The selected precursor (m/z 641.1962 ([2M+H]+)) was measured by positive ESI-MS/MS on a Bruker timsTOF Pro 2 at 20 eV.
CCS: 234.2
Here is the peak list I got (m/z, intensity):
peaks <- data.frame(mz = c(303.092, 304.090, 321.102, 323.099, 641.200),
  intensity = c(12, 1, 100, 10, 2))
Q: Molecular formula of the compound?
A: C14H16N4O3S
